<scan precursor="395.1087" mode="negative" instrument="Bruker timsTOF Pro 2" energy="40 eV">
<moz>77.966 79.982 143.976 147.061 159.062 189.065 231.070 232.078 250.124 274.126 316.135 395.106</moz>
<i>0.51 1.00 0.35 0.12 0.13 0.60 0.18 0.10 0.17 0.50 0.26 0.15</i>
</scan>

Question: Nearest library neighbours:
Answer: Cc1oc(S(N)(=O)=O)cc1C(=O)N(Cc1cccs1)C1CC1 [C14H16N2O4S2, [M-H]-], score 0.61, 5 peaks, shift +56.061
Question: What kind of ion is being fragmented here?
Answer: [M-H]-
Question: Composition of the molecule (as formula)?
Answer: C18H21FN2O5S
Question: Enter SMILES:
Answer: Cc1oc(S(N)(=O)=O)cc1C(=O)N(Cc1cccc(F)c1)CC1CCCO1
Question: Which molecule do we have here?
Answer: N-[(3-fluorophenyl)methyl]-2-methyl-N-[(oxolan-2-yl)methyl]-5-sulfamoylfuran-3-carboxamide
